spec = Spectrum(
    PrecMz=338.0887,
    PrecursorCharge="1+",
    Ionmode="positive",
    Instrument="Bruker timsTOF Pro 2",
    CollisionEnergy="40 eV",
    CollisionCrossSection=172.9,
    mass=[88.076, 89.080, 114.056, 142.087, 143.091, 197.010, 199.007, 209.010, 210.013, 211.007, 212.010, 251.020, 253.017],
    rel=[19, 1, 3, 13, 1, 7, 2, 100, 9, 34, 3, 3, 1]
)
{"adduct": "[M+H]+", "neutral_mass": "337.0805", "formula": "C13H15ClF3N3O2", "fragments": "251.020 C9H7ClF3N2O+, 209.010 C7H5ClF3N2+, 197.010 C6H5ClF3N2+, 142.087 C7H12NO2+, 88.076 C4H10NO+", "smiles": "O=C(CCNc1ncc(C(F)(F)F)cc1Cl)N1CCOCC1"}
